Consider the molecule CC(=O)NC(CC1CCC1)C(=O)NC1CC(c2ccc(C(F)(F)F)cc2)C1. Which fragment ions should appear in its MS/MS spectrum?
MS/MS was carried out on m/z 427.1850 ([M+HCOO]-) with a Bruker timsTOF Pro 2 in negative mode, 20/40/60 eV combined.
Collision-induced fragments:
381.181 100 C20H24F3N2O2-
339.170 29 C18H22F3N2O-
167.119 29 C9H15N2O-
141.103 7 C7H13N2O-
209.129 4 C11H17N2O2-
183.114 3 C9H15N2O2-
Collision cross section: 218.8
